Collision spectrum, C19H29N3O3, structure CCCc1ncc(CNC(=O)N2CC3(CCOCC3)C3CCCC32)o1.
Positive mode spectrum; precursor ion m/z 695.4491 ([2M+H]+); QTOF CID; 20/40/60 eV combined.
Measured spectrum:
83.0493   24 = C5H7O+ / 151.1118   33 = C10H15O+ / 190.1183   28 / 208.1349   96 = C12H18NO2+ / 348.2297   999 = C19H30N3O3+
